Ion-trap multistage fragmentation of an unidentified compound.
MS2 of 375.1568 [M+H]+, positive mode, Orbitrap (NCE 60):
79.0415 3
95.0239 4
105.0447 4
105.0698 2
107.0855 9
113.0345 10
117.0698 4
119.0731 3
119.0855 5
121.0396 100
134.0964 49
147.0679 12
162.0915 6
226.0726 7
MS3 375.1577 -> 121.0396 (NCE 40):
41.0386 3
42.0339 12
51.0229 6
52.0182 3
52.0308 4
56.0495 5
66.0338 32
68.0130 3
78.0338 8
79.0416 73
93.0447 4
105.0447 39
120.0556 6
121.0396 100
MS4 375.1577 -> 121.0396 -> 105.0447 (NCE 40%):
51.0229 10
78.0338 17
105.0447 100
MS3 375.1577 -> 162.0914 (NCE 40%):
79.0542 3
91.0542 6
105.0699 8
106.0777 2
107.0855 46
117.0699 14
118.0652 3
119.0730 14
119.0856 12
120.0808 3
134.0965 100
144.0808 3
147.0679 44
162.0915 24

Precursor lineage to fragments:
C20H19N6O2+ -(C10H7N5O)-> C10H12NO+
From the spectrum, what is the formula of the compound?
C20H18N6O2
Q: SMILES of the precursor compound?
Cc1ccc(C)c(NC(=O)Cn2cnc(-c3noc(-c4ccncc4)n3)c2)c1
